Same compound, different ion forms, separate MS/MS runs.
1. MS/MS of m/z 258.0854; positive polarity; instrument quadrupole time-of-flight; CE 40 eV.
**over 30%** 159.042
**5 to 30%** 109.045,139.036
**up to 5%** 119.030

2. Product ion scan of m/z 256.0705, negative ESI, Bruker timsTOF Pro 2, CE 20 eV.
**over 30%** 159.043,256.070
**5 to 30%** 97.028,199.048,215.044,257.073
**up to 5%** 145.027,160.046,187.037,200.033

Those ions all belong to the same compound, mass 257.0781 from 258.0854 as [M+H]+; 257.0778 from 256.0705 as [M-H]-.
Which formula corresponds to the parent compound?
C11H10F3N3O
Give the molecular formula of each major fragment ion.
from the [M+H]+ precursor, 159.042 C8H6F3+, 119.030 C8H4F+, 109.045 C7H6F+
Compound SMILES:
Cc1noc(NCc2cccc(C(F)(F)F)c2)n1
